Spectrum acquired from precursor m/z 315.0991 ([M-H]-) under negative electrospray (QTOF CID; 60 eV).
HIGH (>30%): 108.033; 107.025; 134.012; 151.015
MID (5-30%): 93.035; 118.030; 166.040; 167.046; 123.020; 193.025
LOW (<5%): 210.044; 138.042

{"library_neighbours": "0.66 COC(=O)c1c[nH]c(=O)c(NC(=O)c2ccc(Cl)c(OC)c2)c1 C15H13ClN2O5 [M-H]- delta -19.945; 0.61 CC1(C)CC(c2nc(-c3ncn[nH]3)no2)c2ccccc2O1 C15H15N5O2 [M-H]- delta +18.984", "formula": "C16H16N2O5", "fragments": "151.015 C6H3N2O3-; 134.012 C6H2N2O2-; 108.033 C5H4N2O-; 107.025 C5H3N2O-; 93.035 C6H5O-", "rdbe": "10", "smiles": "CCOc1ccccc1C(=O)Nc1cc(C(=O)OC)c[nH]c1=O"}
